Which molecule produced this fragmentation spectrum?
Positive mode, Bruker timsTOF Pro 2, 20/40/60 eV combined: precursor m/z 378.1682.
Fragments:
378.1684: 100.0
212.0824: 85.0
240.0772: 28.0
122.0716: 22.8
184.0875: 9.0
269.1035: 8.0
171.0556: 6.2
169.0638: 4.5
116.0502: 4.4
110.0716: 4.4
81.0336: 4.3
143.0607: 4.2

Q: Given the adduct [M+H]+, what is the neutral mass? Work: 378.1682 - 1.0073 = 377.1609 Da.
86 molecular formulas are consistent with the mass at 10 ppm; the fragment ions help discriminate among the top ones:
C16H20FN7O3 -0.6 ppm, 100%
C17H24N5O3P -2.0 ppm, 100%
C19H19N7O2 +2.4 ppm, 100%
Rather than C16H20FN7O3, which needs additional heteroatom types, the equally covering C19H19N7O2 is selected (+2.4 ppm, RDBE 14).
Proposed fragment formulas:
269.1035 C14H13N4O2+, loss of C5H7N3
240.0772 C13H10N3O2+, loss of C6H10N4
212.0824 C12H10N3O+, loss of C7H10N4O
184.0875 C11H10N3+, loss of C8H10N4O2
122.0716 C6H8N3+, loss of C13H12N4O2
110.0716 C5H8N3+, loss of C14H12N4O2
Annotated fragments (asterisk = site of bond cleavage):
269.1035 *CNC(=O)c1cc(-c2ccco2)nc2c1c(C)nn2C
240.0772 *C(=O)c1cc(-c2ccco2)nc2c1c(C)nn2C
212.0824 *c1cc(-c2ccco2)nc2c1c(C)nn2C
122.0716 *Cc1nnc2n1CCC2
Hence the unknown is Cc1nn(C)c2nc(-c3ccco3)cc(C(=O)NCc3nnc4n3CCC4)c12, corresponding to C19H19N7O2.
